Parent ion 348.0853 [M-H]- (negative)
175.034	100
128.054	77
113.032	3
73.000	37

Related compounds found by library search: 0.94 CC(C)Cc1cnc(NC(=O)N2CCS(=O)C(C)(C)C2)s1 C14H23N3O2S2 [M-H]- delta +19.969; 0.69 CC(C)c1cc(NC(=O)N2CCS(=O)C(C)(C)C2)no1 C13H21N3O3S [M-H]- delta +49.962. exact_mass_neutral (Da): 349.0919. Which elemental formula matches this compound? C16H19N3O2S2. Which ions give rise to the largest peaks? 175.034 C9H7N2S-; 128.054 C6H10NS-; 73.000 C2H3NS-. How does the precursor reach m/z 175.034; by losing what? C7H11NO2S. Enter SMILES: CC1(C)CN(C(=O)Nc2cc(-c3ccccc3)ns2)CCS1=O. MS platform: Bruker timsTOF Pro 2. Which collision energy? 40 eV. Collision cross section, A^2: 187.2.
